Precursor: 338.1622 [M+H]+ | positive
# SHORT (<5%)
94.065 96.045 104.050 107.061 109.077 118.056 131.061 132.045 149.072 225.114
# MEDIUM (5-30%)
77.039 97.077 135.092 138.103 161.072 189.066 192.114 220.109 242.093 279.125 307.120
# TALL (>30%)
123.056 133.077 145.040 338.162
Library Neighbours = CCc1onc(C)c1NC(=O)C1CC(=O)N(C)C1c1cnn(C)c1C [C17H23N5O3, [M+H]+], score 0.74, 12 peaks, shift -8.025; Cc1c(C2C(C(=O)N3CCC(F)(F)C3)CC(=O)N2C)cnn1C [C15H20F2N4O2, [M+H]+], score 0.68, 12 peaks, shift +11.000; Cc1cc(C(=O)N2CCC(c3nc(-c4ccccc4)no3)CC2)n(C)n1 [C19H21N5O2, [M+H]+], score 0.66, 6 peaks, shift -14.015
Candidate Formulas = C15H28FNO2S2 (+1.1 ppm), C11H24F4N3O2P (+2.1 ppm), C18H19N5O2 (+3.1 ppm), C13H19F4N5O (+7.0 ppm), C15H20F5N3 (-8.3 ppm); 35 CHNOPSFCl formulas within 10 ppm
Formula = C18H19N5O2
Diagnostic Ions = 77.039 = phenyl
Name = 5-(1,5-dimethyl-1H-pyrazol-4-yl)-1-methyl-4-(3-phenyl-1,2,4-oxadiazol-5-yl)pyrrolidin-2-one
Smiles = Cc1c(C2C(c3nc(-c4ccccc4)no3)CC(=O)N2C)cnn1C
Instrument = Bruker timsTOF Pro 2
Collision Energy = stepped 20/40/60 eV
